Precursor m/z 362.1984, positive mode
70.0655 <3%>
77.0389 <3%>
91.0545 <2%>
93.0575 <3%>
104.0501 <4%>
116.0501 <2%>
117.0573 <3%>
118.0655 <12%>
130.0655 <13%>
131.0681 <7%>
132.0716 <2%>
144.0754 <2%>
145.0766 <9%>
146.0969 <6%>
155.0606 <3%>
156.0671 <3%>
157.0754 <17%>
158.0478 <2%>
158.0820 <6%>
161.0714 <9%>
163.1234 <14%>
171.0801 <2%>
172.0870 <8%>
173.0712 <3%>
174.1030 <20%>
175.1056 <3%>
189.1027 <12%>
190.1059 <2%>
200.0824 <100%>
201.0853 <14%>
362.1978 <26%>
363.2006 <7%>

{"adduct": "[M+H]+", "candidate_formulas": "C18H24FN5O2 (-0.8 ppm), C21H23N5O (+2.4 ppm), C21H28FNOS (+9.9 ppm); 41 CHNOPSFCl formulas within 10 ppm", "formula": "C21H23N5O", "fragments": "200.0824 C11H10N3O+, 174.1030 C10H12N3+, 157.0754 C10H9N2+", "smiles": "C1CC(Nc2ccccc2)CN1C(=O)Nc1cnn(-c2ccccc2)c1C", "name": "N-(5-methyl-1-phenyl-1H-pyrazol-4-yl)-3-(phenylamino)pyrrolidine-1-carboxamide", "instrument": "Bruker timsTOF Pro 2", "collision_energy": "20/40/60 eV combined", "ccs": "194.1"}
